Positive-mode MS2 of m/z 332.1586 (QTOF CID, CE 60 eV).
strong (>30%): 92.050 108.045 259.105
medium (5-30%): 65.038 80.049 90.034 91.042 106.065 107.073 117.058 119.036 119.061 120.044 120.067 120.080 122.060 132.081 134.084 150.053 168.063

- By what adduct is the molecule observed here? [M+H]+
- Which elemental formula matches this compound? C15H20F3N3O2
- Give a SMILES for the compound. CN(C)Cc1ccc(C(=O)N2CCCC(O)(C(F)(F)F)C2)cn1
